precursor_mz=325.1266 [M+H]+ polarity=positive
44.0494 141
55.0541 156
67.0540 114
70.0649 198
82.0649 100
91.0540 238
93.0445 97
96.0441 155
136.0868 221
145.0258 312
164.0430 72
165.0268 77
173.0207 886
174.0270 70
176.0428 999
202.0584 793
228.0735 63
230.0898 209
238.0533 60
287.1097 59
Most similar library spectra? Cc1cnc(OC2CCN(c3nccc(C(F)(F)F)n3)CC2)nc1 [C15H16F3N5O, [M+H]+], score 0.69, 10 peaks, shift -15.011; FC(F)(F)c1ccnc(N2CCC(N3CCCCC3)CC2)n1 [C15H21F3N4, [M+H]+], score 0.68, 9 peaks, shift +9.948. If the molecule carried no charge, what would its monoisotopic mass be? 324.1198. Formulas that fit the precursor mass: C14H26Cl2N2S (-0.2 ppm), C15H15F3N4O (-1.5 ppm), C12H22ClFN4OS (+2.0 ppm), C10H13FN10O2 (-4.2 ppm), C12H24N2O4S2 (+4.9 ppm); 29 CHNOPSFCl formulas within 5 ppm. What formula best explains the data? C15H15F3N4O. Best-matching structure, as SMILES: FC(F)(F)c1ccnc(N2CCC(COc3ccccn3)C2)n1. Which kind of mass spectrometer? Orbitrap ID-X. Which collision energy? NCE 60%.
